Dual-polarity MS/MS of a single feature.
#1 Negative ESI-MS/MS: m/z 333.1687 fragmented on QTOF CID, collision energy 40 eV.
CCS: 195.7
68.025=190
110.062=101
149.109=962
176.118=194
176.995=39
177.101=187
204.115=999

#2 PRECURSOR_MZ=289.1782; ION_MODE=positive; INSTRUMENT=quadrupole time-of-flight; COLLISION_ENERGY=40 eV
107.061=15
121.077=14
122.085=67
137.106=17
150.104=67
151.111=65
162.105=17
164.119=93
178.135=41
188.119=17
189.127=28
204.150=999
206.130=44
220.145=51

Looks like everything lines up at 288.1705 from 333.1687 as [M+HCOO]-, 288.1709 from 289.1782 as [M+H]+ neutral.
FORMULA	C14H20N6O
FRAGMENTS	from the [M+HCOO]- precursor, 204.115 C11H14N3O-, 177.101 C10H13N2O-, 176.118 C10H14N3-, 149.109 C9H13N2-, 68.025 C2H2N3-
NAME	1-[2-(propan-2-yl)pyrimidin-4-yl]-3-[(1H-1,2,3-triazol-1-yl)methyl]pyrrolidin-3-ol
SMILES	CC(C)c1nccc(N2CCC(O)(Cn3ccnn3)C2)n1
